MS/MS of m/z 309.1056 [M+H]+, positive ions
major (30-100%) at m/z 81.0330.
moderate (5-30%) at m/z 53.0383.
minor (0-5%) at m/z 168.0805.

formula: C18H16N2OS
groups: aniline nitrogen; benzene ring; furan
smiles: S=C(NCc1ccco1)Nc1ccc(-c2ccccc2)cc1
name: 1-(biphenyl-4-yl)-3-(furan-2-ylmethyl)thiourea
instrument: Orbitrap ID-X
collision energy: 60% (normalized)
